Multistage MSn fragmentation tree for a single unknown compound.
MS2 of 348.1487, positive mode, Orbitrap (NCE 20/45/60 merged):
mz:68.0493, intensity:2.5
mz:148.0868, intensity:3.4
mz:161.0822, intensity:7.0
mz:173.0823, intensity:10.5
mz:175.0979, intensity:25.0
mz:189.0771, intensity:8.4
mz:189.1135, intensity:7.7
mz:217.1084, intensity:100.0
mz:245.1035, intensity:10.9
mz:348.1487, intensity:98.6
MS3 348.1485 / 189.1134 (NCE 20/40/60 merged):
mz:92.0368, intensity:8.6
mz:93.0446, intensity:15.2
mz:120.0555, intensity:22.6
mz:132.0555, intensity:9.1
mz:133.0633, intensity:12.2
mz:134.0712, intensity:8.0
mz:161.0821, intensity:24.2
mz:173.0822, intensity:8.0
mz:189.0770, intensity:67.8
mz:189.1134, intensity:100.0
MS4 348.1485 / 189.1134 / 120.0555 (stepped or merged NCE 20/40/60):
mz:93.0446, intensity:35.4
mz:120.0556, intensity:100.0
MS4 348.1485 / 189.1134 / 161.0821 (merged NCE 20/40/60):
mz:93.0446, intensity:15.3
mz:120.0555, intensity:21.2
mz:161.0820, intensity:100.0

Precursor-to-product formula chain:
C16H22N5O2S+, minus C6H9NO2S gives C10H13N4+, minus C4H7N gives C6H6N3+
C16H22N5O2S+, minus C6H9NO2S gives C10H13N4+, minus C2H4 gives C8H9N4+
1. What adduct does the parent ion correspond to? [M+H]+
2. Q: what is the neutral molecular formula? C16H21N5O2S
3. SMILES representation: Cc1cc2c(N3CCOC(C(=O)N4CCSCC4)C3)nccn2n1
